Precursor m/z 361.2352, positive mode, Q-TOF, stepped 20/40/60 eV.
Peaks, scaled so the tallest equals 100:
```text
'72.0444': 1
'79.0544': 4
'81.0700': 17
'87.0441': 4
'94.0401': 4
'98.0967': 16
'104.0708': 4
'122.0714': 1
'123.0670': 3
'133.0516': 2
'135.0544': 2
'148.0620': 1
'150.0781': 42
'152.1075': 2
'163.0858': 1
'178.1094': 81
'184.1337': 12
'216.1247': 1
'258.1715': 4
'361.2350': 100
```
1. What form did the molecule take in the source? [M+H]+
2. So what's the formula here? C18H28N6O2
3. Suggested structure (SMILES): CCn1cnc2c(N(C)C3CCC(NC(=O)CCOC)CC3)ncnc21
